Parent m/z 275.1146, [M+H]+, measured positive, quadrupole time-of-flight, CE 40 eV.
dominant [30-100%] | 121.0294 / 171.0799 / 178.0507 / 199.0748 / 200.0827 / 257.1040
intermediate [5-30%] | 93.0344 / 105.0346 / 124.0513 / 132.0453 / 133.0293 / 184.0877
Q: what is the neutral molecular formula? C13H14N4O3
Functional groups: amide, benzene ring, pyrazole
Name: 3-(carbamoylmethoxy)-N-(1-methyl-1H-pyrazol-3-yl)benzamide
In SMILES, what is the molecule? Cn1ccc(NC(=O)c2cccc(OCC(N)=O)c2)n1
